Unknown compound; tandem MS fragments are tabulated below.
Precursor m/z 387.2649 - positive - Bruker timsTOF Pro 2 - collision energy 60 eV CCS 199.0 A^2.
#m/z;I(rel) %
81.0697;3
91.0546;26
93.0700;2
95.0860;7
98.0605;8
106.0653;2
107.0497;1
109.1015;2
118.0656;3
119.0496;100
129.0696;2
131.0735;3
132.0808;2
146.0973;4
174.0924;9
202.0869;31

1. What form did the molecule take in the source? [M+H]+
2. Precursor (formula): C23H35N2O3+
3. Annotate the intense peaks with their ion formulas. 202.0869 C12H12NO2+; 174.0924 C11H12NO+; 119.0496 C8H7O+; 98.0605 C5H8NO+; 91.0546 C7H7+
4. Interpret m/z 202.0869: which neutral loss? C11H23NO
5. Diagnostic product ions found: 91.0546 = benzyl/tropylium
6. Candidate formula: C23H34N2O3
7. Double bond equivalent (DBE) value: 8
8. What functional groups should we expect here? amide, lactam, alcohol, benzene ring
9. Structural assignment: CC(C)(C)C1CCC(O)(CNC(=O)c2cccc(CN3CCCC3=O)c2)CC1
